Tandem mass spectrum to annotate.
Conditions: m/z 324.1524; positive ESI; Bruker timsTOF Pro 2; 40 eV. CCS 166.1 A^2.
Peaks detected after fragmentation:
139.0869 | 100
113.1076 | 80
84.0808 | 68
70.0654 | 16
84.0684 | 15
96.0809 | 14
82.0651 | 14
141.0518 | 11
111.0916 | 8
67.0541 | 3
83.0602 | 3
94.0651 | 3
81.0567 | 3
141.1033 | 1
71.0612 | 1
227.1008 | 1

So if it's [M+H]+, the molecule itself is 324.1524 - 1.0073 = 323.1451 Da.
Mass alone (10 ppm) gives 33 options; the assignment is C16H19F2N3O2, error +1.8 ppm, RDBE 8.
Sub-formulas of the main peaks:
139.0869 C7H11N2O+, loss of C9H9F2NO
113.1076 C6H13N2+, loss of C10H7F2NO2
84.0808 C5H10N+, loss of C11H10F2N2O2
84.0684 C4H8N2+, loss of C12H12F2NO2
70.0654 C4H8N+, loss of C12H12F2N2O2
Substructures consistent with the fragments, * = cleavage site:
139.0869 *N1CCN(C2CC2)C(=O)C1
84.0808 *CCN(*)C1CC1
70.0654 *CN(*)C1CC1
Spectrum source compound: O=C(NCCc1cccc(F)c1F)N1CCN(C2CC2)C(=O)C1, C16H19F2N3O2.
